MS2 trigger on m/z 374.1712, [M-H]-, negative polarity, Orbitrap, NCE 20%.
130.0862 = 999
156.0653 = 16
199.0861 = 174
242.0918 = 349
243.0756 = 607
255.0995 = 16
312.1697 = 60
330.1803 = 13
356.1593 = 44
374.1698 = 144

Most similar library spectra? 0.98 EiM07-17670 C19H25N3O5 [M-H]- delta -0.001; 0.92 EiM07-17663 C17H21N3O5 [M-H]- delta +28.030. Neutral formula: C19H25N3O5. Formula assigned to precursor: C19H24N3O5-. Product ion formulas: 312.1697 C18H22N3O2-; 243.0756 C13H11N2O3-; 242.0918 C13H12N3O2-; 199.0861 C12H11N2O-; 130.0862 C6H12NO2-. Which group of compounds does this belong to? Organic acids and derivatives > Carboxylic acids and derivatives. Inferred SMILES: CCC(C)C(NC(=O)C(C(C)C)n1c(=O)[nH]c2ccccc2c1=O)C(=O)O. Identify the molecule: EiM07-17671.
